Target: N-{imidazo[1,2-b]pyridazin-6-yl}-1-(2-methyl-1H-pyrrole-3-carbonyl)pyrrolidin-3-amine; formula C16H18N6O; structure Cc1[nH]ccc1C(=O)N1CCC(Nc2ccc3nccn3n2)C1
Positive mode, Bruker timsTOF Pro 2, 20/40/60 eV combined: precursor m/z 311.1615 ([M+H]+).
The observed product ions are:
#mz | Int. | ion
78.035 | 0.04 | C5H4N+
80.050 | 0.04 | C5H6N+
96.045 | 0.10 | C5H6NO+
108.045 | 0.83 | C6H6NO+
120.057 | 0.07 | C6H6N3+
135.067 | 0.31 | C6H7N4+
175.098 | 0.03 | C9H11N4+
177.103 | 0.04 | C10H13N2O+
187.098 | 0.03 | C10H11N4+
204.125 | 0.52 | C10H14N5+
230.105 | 0.03 | C11H12N5O+
311.163 | 1.00 | C16H19N6O+
Ion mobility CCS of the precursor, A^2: 179.1
